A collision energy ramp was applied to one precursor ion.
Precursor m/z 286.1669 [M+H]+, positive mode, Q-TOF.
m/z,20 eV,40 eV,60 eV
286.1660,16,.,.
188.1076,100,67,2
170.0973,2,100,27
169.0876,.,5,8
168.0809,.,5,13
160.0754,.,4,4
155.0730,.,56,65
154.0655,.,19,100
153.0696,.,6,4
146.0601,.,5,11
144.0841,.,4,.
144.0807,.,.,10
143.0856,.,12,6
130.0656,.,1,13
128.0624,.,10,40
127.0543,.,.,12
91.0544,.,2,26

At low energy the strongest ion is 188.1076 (C12H14NO+), but at high energy 154.0655 (C11H8N+) outgrows it.
Q: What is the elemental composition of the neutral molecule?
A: C15H19N5O
Q: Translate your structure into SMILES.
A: Cc1ccc(N2CCCC2)c(C(=O)NCc2nnc[nH]2)c1
